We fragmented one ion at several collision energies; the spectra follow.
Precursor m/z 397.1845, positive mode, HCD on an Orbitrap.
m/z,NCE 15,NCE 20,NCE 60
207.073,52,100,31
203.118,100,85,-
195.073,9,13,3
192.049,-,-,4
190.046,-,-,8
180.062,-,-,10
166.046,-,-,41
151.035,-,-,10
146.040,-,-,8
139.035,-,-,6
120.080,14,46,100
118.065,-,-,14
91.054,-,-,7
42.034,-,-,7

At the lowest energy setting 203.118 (C12H15N2O+) is the base peak; at the highest, 120.080 (C8H10N+) is.
adduct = [M+H]+
fragments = 207.073 C11H9F2N2+, 203.118 C12H15N2O+, 195.073 C10H9F2N2+, 120.080 C8H10N+, 118.065 C8H8N+
formula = C22H22F2N4O
smiles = Cn1cc(CNc2cccc(CN3CCCC3=O)c2)c(-c2cc(F)ccc2F)n1
